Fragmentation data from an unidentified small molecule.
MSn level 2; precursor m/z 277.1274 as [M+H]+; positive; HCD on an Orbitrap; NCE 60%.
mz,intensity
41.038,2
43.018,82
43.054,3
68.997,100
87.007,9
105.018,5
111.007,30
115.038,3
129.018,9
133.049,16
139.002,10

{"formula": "C12H20O7", "smiles": "CCOC(=O)CC(O)(CC(=O)OCC)C(=O)OCC", "name": "Triethyl"}
